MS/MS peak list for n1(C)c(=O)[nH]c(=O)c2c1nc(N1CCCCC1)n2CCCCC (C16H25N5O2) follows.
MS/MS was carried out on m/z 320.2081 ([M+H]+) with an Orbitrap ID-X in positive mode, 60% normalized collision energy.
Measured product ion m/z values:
  69.045|29
  84.081|29
  111.092|31
  121.076|83
  179.129|67
  193.072|37
  200.118|38
  207.124|45
  220.083|100
  234.098|36
  249.122|95
  250.129|95
